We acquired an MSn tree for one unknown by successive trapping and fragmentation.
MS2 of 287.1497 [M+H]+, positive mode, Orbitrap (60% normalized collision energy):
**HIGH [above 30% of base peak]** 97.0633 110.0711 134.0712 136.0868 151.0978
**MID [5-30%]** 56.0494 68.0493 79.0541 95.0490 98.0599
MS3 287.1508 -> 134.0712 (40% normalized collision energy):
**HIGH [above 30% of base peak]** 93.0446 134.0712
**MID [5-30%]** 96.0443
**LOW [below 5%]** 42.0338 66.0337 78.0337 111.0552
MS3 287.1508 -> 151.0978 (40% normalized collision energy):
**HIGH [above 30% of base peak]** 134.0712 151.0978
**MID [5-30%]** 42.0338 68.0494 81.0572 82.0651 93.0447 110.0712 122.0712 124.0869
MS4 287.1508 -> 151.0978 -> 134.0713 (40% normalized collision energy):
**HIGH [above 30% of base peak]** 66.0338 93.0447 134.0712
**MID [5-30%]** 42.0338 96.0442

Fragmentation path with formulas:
C15H19N4O2+ -(C8H11NO2)-> C7H8N3+
C15H19N4O2+ -(C8H8O2)-> C7H11N4+ -(H3N)-> C7H8N3+
- Provide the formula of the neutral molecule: C15H18N4O2
- Structure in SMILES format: c1ccccc1OCC(=O)NC1CCc2nc(C)nn2C1
